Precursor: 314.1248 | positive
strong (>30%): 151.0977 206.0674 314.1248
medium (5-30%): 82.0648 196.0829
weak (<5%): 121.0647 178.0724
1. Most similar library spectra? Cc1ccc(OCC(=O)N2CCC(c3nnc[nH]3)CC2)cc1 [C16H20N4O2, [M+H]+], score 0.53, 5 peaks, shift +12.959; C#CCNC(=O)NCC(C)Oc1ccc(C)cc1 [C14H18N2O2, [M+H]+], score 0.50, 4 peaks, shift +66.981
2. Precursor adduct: [M+H]+
3. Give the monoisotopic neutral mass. 313.1175
4. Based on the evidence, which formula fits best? C15H15N5O3
5. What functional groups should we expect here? ketone; methoxy; benzene ring; pyrimidine
6. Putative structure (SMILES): CCn1nnc2c(=O)n(CC(=O)c3ccc(OC)cc3)cnc21
7. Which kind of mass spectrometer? Orbitrap ID-X
8. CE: NCE 20
